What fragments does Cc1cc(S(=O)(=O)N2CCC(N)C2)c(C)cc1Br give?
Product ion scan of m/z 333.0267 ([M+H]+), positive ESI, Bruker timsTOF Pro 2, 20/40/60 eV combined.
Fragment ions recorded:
WEAK (≤ 5 %): 77.0387. MEDIUM (5–30 %): 316.0007,103.0547,78.0466,210.9868. STRONG (> 30 %): 333.0280,182.9813,104.0625,246.9430.
Collision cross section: 171.9
